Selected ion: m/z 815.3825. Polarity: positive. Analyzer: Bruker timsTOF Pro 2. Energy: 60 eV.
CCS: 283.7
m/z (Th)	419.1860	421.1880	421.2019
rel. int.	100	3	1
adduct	[2M+Na]+
neutral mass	396.1962
formula	C22H25FN4O2
